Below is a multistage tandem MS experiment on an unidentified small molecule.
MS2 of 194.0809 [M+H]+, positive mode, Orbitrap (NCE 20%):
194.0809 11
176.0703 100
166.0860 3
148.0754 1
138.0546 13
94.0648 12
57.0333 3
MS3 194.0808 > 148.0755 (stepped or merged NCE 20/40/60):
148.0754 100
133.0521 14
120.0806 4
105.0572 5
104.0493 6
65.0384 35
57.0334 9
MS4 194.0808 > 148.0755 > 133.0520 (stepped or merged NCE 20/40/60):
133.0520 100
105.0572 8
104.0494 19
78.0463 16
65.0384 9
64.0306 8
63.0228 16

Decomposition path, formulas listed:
C10H12NO3+ -(CH2O2)-> C9H10NO+ -(CH3)-> C8H7NO+
FORMULA: C10H11NO3
SMILES: c1cc(NC(=O)CC)cc(C(=O)O)c1
